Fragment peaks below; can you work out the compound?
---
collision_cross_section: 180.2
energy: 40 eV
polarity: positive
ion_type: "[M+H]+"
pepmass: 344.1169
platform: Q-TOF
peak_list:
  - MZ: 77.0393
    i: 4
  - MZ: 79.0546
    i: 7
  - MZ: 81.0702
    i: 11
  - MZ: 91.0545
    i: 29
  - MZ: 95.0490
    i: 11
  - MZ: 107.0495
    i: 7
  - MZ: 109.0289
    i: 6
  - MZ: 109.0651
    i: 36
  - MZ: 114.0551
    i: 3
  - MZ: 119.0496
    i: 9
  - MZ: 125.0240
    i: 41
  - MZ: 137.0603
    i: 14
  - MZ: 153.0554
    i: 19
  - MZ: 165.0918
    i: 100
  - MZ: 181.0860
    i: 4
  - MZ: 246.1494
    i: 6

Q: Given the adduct [M+H]+, what is the neutral mass? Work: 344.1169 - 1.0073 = 343.1096 Da.
The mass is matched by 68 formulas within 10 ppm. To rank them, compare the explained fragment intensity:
C15H19ClFN3O3 -0.8 ppm, 100%
C11H17F4N5OS +1.8 ppm, 100%
C15H21NO6S +1.9 ppm, 100%
C16H17N5O2S -2.0 ppm, 100%
C17H23Cl2NO2 -2.8 ppm, 100%
Same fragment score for C15H21NO6S and C16H17N5O2S; reported formula C15H21NO6S (error +1.9 ppm, RDBE 6).
With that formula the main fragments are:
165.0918 C10H13O2+, loss of C5H9NO4S
137.0603 C8H9O2+, loss of C7H13NO4S
119.0496 C8H7O+, loss of C7H15NO5S
109.0651 C7H9O+, loss of C8H13NO5S
91.0545 C7H7+, loss of C8H15NO6S
Solution: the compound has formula C15H21NO6S and SMILES CCOc1ccc(S(=O)(=O)N2CCC(C(=O)O)C2)cc1OCC.
